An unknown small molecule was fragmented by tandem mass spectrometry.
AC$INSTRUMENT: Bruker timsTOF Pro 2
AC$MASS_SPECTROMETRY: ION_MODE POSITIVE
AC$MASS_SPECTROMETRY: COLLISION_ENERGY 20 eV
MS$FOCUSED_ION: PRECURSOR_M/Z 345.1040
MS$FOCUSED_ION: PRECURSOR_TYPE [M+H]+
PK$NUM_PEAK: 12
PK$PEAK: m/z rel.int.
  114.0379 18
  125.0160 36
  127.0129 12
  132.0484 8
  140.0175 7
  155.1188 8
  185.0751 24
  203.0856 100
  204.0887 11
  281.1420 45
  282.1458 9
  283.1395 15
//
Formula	C15H21ClN2O3S
Smiles	CCNC(=O)C1CCCN(S(=O)(=O)Cc2ccccc2Cl)C1
